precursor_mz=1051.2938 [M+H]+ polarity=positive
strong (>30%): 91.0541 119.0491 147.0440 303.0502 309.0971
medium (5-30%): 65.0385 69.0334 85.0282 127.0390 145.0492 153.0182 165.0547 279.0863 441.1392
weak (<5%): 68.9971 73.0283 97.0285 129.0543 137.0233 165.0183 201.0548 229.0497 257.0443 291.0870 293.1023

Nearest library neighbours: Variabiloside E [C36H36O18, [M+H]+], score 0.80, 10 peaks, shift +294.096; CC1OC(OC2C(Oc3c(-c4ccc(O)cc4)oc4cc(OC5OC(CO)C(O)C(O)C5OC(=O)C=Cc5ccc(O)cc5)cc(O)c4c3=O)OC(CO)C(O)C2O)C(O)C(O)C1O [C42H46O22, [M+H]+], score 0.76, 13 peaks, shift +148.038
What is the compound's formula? C47H54O27
Which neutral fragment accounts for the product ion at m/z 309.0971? C32H38O20
Structural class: Flavonoid glycosides
Biosynthetic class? Shikimates and Phenylpropanoids; Flavonoids; Flavonols
Which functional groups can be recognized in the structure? ester, phenol, alcohol, glycoside, benzene ring
Annotated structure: CC1OC(OCC2OC(Oc3c(-c4ccc(O)c(O)c4)oc4cc(O)cc(O)c4c3=O)C(OC(=O)C=Cc3ccc(O)cc3)C(OC3OCC(O)C(O)C3O)C2O)C(O)C(OC2OC(CO)C(O)C(O)C2O)C1O
Identify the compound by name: Camelliquercetiside A
Which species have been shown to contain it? Camellia sinensis
Which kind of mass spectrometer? Orbitrap ID-X, MSn scans merged into one pseudo-MS2
CE: stepped or merged NCE 15/20/40/60
